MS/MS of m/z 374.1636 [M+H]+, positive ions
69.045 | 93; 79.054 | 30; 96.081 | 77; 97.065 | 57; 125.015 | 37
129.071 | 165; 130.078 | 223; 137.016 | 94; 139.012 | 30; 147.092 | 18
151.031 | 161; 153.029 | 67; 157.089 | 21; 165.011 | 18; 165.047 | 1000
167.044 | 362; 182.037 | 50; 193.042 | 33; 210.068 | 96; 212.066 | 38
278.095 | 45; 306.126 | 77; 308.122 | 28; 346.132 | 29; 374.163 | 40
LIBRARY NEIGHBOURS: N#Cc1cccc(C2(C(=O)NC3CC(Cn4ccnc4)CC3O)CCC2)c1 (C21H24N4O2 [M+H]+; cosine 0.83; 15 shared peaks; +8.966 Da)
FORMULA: C20H24ClN3O2
FRAGMENTS: 210.068 C11H13ClNO+; 165.047 C10H10Cl+; 151.031 C9H8Cl+; 130.078 C10H10+; 129.071 C10H9+
SMILES: O=C(NC1CC(Cn2ccnc2)CC1O)C1(c2ccccc2Cl)CCC1
INSTRUMENT: Bruker timsTOF Pro 2
COLLISION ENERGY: 40 eV
CCS: 192.6
